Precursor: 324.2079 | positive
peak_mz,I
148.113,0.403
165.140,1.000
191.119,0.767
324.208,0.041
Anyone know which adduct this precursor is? [M+H]+
Based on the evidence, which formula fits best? C20H25N3O
Product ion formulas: 191.119 C11H15N2O+; 165.140 C10H17N2+; 148.113 C10H14N+
Suggested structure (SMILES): c12ccccc1CC(NC(=O)NC(c1ncccc1C)C(C)C)C2
Instrument: Bruker timsTOF Pro 2
CE: 20 eV
CCS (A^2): 181.4
